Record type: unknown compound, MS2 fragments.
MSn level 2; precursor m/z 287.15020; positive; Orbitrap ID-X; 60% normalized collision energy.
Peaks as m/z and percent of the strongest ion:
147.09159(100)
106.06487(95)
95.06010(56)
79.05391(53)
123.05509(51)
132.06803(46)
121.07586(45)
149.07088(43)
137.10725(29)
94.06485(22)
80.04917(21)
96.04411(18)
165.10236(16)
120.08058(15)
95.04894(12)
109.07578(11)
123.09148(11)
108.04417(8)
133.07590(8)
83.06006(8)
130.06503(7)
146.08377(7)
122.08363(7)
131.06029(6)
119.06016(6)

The [M+H]+ assignment implies a neutral mass of 287.15020 - 1.0073 = 286.1429 Da.
5 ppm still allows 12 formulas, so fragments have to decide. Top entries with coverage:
C15H18N4O2 -0.2 ppm, 100%
C10H19ClN8 +2.8 ppm, 85%
C12H19FN4O3 -4.2 ppm, 98%
Most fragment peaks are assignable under C15H18N4O2, so it is kept (-0.2 ppm, RDBE 9).
So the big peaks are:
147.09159 C9H11N2+, loss of C6H8N2O2
132.06803 C8H8N2+, loss of C7H11N2O2
123.05509 C6H7N2O+, loss of C9H12N2O
106.06487 C7H8N+, loss of C8H11N3O2
95.06010 C5H7N2+, loss of C10H12N2O2
Likely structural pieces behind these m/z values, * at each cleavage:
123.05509 *C(=O)Nc1ccncc1
95.06010 *Nc1ccncc1
The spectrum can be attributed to 1-methyl-3-(oxan-4-yl)-N-(pyridin-4-yl)-1H-pyrazole-4-carboxamide, C15H18N4O2, n1c(C2CCOCC2)c(C(=O)Nc2ccncc2)cn1C.
